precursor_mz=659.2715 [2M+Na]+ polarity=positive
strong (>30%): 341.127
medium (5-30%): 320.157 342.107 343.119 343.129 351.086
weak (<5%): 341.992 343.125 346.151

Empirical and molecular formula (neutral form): C17H22N2O2S. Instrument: Bruker timsTOF Pro 2. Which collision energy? 40 eV. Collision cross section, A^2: 258.7.
